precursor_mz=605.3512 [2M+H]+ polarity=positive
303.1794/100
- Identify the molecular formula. C14H21F3N4
- Which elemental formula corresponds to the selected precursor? C28H43F6N8+
- Suggested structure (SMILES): FC(F)(F)C1CCCn2c(CNC3CCCCC3)nnc21
- MS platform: Bruker timsTOF Pro 2
- Which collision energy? 20 eV
- Collision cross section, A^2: 238.7
